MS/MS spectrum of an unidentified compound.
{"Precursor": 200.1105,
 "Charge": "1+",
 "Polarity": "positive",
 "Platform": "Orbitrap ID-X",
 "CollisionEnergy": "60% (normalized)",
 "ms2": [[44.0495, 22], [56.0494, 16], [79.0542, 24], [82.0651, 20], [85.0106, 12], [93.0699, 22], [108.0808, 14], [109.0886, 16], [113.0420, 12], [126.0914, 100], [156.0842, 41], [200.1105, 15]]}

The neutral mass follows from [M+H]+ as 200.1105 - 1.0073 = 199.1032 Da.
Formula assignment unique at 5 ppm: C10H17NOS (err +0.7 ppm, RDBE 3).
How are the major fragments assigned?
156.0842 C8H14NS+, loss of C2H4O
126.0914 C7H12NO+, loss of C3H6S
93.0699 C7H9+, loss of C3H9NOS
79.0542 C6H7+, loss of C4H11NOS
44.0495 C2H6N+, loss of C8H12OS
Likely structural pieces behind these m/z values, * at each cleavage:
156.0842 *SCC1(*)CN2CCC1CC2
126.0914 *OC1(*)CN2CCC1CC2
Matched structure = Cevimeline, C10H17NOS, CC1OC2(CS1)CN1CCC2CC1
